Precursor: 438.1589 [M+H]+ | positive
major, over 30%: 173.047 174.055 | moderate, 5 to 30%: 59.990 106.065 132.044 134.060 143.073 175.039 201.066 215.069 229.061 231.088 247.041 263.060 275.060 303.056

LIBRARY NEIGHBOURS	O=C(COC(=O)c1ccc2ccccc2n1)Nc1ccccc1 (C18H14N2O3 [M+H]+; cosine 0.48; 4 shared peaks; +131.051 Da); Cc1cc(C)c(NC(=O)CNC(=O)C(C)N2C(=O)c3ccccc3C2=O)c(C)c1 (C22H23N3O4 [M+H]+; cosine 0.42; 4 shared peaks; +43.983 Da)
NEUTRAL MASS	437.1522
FORMULA	C22H23N5O3S
RDBE	14
SMILES	COc1cccc2cc(-c3nnc(SCC(=O)Nc4ccccc4C(C)C)n3N)oc12
INSTRUMENT	Orbitrap ID-X
COLLISION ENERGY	NCE 60%
